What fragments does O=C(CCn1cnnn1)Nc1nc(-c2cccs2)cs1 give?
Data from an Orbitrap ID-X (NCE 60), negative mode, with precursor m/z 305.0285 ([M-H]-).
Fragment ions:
**S (above 30% of base peak)** 69.0202 [CHN4-]
**M (5-30%)** 71.9909; 180.9892 [C7H5N2S2-]
**W (below 5%)** 41.0141; 42.0093; 57.9750
